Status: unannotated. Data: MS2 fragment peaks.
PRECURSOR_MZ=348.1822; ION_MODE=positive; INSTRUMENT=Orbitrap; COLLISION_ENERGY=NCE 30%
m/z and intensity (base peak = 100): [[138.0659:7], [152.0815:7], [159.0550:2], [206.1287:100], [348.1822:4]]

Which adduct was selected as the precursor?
[M+H]+
Give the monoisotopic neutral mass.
347.1758
Looking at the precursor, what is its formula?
C17H23FN5O2+
Major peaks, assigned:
206.1287 C11H16N3O+; 152.0815 C7H10N3O+; 138.0659 C6H8N3O+
Which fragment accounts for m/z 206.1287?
C11H16N3O+
What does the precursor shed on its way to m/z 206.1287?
C6H7FN2O
Determine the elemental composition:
C17H22FN5O2
RDBE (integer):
9
Functional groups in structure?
methoxy, piperidine, pyrimidine, aryl fluoride
Q: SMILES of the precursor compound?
CCc1ncnc(OCC2CCN(c3nccc(OC)n3)CC2)c1F
Annotated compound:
2-(4-{[(6-ethyl-5-fluoropyrimidin-4-yl)oxy]methyl}piperidin-1-yl)-4-methoxypyrimidine
